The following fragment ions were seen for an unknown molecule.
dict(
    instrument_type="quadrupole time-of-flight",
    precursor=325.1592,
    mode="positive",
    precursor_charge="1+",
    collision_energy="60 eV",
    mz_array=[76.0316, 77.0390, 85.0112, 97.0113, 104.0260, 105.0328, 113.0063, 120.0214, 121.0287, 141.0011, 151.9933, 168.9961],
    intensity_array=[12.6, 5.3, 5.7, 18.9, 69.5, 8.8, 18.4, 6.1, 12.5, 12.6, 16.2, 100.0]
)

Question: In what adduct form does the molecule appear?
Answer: [M+H]+
Question: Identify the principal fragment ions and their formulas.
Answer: 168.9961 C7H5O3S+, 151.9933 C7H4O2S+, 113.0063 C5H5OS+, 104.0260 C7H4O+, 97.0113 C5H5S+
Question: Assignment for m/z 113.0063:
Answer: C5H5OS+
Question: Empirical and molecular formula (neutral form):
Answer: C16H24N2O3S
Question: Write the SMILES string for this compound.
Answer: c1cccc(S(=O)(=O)CCC)c1C(=O)N1CCN(C)CC1C
Question: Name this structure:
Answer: 2,4-dimethyl-1-[2-(propane-1-sulfonyl)benzoyl]piperazine
